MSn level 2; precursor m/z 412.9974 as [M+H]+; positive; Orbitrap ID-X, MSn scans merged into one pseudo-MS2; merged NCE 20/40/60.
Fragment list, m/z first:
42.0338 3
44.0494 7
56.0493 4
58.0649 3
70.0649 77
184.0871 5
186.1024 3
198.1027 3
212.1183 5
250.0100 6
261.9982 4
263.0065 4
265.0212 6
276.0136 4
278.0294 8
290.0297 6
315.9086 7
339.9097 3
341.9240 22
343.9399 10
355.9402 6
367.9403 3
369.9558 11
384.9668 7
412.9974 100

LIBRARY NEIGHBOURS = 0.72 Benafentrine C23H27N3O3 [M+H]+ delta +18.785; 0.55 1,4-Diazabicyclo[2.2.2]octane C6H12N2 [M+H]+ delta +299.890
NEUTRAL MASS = 411.9898
FORMULA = C15H18Br2N4
FRAGMENTS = 369.9558 C13H14Br2N3+, 343.9399 C11H12Br2N3+, 341.9240 C11H10Br2N3+, 278.0294 C12H13BrN3+, 70.0649 C4H8N+
SMILES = Cc1c(Br)c(Br)c2c3c1nc(N1CCNCC1)n3CCC2
